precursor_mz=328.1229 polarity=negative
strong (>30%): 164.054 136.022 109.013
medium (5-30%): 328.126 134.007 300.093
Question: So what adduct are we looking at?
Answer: [M-H]-
Question: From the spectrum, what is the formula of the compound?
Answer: C16H19N5OS
Question: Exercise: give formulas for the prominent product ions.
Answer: 300.093 C14H14N5OS-; 164.054 C9H10NS-; 136.022 C7H6NS-; 134.007 C7H4NS-; 109.013 C6H5S-
Question: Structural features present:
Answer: urea, thioether, benzene ring
Question: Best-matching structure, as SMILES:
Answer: O=C(NCc1nnc2n1CCC2)NC1CCSc2ccccc21
Question: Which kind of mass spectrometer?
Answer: Bruker timsTOF Pro 2
Question: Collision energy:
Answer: 20/40/60 eV combined
Question: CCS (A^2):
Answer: 176.1
